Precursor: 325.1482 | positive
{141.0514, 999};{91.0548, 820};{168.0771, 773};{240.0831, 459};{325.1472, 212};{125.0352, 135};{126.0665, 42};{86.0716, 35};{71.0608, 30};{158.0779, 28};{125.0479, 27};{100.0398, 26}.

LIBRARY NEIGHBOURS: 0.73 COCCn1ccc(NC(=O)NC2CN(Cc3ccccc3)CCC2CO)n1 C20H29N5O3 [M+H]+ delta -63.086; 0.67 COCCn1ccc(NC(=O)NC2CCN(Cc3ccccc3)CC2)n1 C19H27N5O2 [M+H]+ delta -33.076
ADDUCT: [M+H]+
FORMULA: C15H18F2N4O2
FRAGMENTS: 168.0771 C7H10N3O2+; 141.0514 C8H7F2+; 126.0665 C5H8N3O+; 125.0352 C5H5N2O2+; 91.0548 C7H7+; 86.0716 C3H8N3+
DIAGNOSTIC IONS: 91.0548 = benzyl/tropylium
SMILES: CN(C)c1noc(CCC(=O)NC(c2ccccc2)C(F)F)n1
INSTRUMENT: Bruker timsTOF Pro 2
COLLISION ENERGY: 20/40/60 eV combined
CCS: 176.8
